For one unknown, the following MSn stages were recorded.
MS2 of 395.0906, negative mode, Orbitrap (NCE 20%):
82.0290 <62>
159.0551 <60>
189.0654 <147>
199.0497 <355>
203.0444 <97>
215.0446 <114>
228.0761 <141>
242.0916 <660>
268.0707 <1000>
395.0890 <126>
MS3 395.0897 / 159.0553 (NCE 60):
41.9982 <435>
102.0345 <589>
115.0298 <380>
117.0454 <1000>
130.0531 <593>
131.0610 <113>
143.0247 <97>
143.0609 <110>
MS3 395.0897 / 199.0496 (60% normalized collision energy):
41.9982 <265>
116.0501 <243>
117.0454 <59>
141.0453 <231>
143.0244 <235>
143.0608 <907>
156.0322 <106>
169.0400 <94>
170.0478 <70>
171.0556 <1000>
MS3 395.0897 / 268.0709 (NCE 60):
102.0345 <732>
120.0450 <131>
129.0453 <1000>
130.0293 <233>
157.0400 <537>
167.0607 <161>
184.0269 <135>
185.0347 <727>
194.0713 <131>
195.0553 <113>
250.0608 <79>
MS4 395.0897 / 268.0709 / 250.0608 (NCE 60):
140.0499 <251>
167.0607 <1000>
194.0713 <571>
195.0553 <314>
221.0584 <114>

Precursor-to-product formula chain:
C20H16ClN4O3-, minus C11H9ClN2O2 gives C9H7N2O-
C20H16ClN4O3-, minus C6H6ClN gives C14H10N3O3-, minus H2O gives C14H8N3O2-
{"adduct": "[M-H]-", "formula": "C20H17ClN4O3", "smiles": "c1cc(C(=O)NC2CC2)cc2ncc(=O)n(CC(=O)Nc3ccc(Cl)cc3)c12"}
